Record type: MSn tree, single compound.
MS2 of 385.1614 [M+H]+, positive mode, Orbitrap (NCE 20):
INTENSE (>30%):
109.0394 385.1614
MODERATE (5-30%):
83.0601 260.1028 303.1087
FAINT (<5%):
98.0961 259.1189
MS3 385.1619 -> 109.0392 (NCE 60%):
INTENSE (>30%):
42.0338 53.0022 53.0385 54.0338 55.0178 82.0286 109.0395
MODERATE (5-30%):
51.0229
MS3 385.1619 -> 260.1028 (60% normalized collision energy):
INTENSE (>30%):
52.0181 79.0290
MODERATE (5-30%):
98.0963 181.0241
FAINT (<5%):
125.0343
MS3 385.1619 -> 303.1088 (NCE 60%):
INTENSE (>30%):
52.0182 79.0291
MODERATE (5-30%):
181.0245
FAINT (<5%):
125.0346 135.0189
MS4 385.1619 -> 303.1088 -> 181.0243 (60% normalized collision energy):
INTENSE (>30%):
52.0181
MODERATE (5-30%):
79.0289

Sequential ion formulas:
C18H21N6O4+ -(C13H16N4O3)-> C5H5N2O+
C18H21N6O4+ -(C5H7N3O)-> C13H14N3O3+
C18H21N6O4+ -(C4H6N2)-> C14H15N4O4+
Q: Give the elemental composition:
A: C18H20N6O4
Q: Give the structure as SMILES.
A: c1nc(C(=O)N2CCC(CNC(=O)c3cnn(C)c3)CC2)c(-c2ccon2)o1
